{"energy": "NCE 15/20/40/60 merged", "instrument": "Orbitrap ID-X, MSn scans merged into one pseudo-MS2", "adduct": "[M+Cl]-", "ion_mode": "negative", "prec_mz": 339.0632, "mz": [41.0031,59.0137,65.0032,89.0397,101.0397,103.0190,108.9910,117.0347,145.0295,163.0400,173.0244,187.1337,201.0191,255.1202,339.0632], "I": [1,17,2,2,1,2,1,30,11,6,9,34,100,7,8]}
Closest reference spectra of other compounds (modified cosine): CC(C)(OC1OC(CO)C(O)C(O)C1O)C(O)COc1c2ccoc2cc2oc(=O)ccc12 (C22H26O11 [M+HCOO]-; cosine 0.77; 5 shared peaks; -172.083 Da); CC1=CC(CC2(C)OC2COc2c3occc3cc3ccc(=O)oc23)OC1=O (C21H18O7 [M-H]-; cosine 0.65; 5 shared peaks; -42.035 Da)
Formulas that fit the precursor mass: C15H11F3N4 (+0.7 ppm), C11H23Cl2FN2S (-1.7 ppm), C16H16O6 (-2.9 ppm), C8H18ClFN4O5 (-3.9 ppm); 25 CHNOPSFCl formulas within 5 ppm
Which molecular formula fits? C16H16O6
Give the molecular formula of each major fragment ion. 201.0191 C11H5O4-; 173.0244 C10H5O3-; 59.0137 C2H3O2-
So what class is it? Coumarins and derivatives
Classify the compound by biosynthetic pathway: Shikimates and Phenylpropanoids / Coumarins
Functional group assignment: alcohol; benzene ring; furan
Which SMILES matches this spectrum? CC(C)(O)C(O)COc1c2ccoc2cc2oc(=O)ccc12
What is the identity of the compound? Oxypeucedanin
Anyone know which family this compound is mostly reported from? Apiaceae
